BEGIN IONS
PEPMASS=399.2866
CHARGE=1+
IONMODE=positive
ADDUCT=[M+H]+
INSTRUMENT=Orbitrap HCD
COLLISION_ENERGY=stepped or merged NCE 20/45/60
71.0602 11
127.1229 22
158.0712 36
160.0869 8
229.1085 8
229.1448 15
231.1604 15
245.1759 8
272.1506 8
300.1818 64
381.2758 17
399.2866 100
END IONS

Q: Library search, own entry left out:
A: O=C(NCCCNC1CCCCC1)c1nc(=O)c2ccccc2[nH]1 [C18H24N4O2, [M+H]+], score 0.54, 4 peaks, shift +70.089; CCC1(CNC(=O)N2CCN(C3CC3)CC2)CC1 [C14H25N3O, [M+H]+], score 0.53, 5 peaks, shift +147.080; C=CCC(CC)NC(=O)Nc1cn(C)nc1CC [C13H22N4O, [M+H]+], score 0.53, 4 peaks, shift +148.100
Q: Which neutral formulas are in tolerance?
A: C22H34N6O (-0.2 ppm), C18H39FN2O6 (+0.3 ppm), C14H38N8O3S (+1.4 ppm), C17H34F4N6 (+3.1 ppm); 15 CHNOPSFCl formulas within 5 ppm
Q: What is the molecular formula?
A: C22H34N6O
Q: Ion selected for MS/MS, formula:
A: C22H35N6O+
Q: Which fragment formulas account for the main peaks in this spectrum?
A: 300.1818 C16H22N5O+; 158.0712 C9H8N3+; 127.1229 C7H15N2+
Q: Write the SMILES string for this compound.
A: C(C)N(CC)c1nc(C(=O)N2CCN(CC(C)C)CC2)nc2nc(C)cc(C)c12
Q: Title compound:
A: N,N-DIETHYL-5,7-DIMETHYL-2-[4-(2-METHYLPROPYL)PIPERAZINE-1-CARBONYL]PYRIDO[2,3-D]PYRIMIDIN-4-AMINE
